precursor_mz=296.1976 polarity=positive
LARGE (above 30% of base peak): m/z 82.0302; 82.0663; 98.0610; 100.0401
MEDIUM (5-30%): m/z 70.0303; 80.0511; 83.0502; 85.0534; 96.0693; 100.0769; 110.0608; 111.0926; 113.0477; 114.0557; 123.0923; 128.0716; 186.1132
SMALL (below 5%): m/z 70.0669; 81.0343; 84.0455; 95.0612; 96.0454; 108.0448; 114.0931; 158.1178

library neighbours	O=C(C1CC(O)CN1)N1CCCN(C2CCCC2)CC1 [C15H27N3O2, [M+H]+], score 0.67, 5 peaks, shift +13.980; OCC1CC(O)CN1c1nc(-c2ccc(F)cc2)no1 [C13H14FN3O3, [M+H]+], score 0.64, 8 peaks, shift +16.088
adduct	[M+H]+
neutral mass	295.1896
candidate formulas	C15H25N3O3 (+2.5 ppm), C9H26N7O2P (+6.0 ppm), C15H25F4N (-6.7 ppm), C10H23F2N7O (-9.8 ppm); 14 CHNOPSFCl formulas within 10 ppm
formula	C15H25N3O3
fragments	100.0401 C4H6NO2+; 98.0610 C5H8NO+; 83.0502 C5H7O+; 82.0663 C5H8N+; 82.0302 C4H4NO+
rdbe	5
smiles	COC1CC(CO)N(C(=O)CCn2ccnc2C(C)C)C1
instrument	Bruker timsTOF Pro 2
collision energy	60 eV
ccs	170.2
